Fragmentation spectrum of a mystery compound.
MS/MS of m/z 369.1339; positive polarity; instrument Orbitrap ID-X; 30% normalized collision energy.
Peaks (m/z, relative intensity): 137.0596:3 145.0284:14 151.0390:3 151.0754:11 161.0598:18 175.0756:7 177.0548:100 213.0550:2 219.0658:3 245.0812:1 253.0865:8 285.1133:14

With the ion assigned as [M+H]+, the free molecule has mass 369.1339 - 1.0073 = 368.1266.
How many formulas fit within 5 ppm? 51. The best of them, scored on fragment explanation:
C14H20N6O4S -0.1 ppm, 100%
C18H21FO7 -1.4 ppm, 95%
C21H20O6 +1.7 ppm, 100%
Result: C21H20O6 (+1.7 ppm, RDBE 12). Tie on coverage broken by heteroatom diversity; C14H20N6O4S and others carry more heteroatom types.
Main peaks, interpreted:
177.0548 C10H9O3+, loss of C11H12O3; feruloyl acylium
175.0756 C11H11O2+, loss of C10H10O4
161.0598 C10H9O2+, loss of C11H12O4
151.0754 C9H11O2+, loss of C12H10O4
145.0284 C9H5O2+, loss of C12H16O4
Which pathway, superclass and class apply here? Shikimates and Phenylpropanoids / Diarylheptanoids / Linear diarylheptanoids
Most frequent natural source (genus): Curcuma
Conclusion: curcumin, C21H20O6, COc1cc(C=CC(=O)CC(=O)C=Cc2ccc(O)c(OC)c2)ccc1O.
The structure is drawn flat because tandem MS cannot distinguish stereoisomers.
